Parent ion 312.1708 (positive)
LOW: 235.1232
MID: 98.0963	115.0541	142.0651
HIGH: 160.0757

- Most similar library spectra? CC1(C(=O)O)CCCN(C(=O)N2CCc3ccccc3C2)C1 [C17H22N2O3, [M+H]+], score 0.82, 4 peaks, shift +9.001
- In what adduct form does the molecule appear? [M+H]+
- Candidate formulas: C10H23ClFN7O (-0.5 ppm), C18H21N3O2 (+0.5 ppm), C13H24F3N3S (-2.5 ppm), C13H21F4N3O (+4.7 ppm), C16H26NO3P (-4.8 ppm); 13 CHNOPSFCl formulas within 5 ppm
- State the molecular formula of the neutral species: C18H21N3O2
- What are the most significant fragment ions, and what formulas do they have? 235.1232 C16H15N2+; 142.0651 C10H8N+; 98.0963 C6H12N+
- Structure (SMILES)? CNC(=O)C1(NC(=O)c2cc(C)c3ccccc3n2)CCCC1
- Instrument: Orbitrap ID-X
- Which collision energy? NCE 60%
